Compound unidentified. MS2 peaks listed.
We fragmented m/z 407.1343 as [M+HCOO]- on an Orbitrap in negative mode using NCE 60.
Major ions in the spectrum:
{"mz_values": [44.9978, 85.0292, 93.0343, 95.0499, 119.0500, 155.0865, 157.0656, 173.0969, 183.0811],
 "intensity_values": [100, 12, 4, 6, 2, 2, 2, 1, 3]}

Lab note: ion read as [M+HCOO]-, so M = 407.1343 - 44.9982 = 362.1361 Da.
Within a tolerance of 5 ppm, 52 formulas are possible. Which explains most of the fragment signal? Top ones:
C19H22O7 -1.3 ppm, 100%
C16H14N10O +2.5 ppm, 100%
C20H26O2S2 -3.7 ppm, 100%
C16H22N6S2 +3.8 ppm, 100%
Result: C19H22O7 (-1.3 ppm, RDBE 9). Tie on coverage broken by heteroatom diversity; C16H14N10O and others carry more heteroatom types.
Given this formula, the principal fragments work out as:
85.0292 C4H5O2-, loss of C16H18O7
44.9978 CHO2-, loss of C19H22O7
Matched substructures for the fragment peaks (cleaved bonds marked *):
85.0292 *OC(=O)C(=C)C
Ontology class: Terpene lactones
Identified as Deacetylorientalide (C19H22O7); SMILES: C=C(C)C(=O)OC1C(O)C(C=O)=CCCC(CO)=CC2OC(=O)C(=C)C21
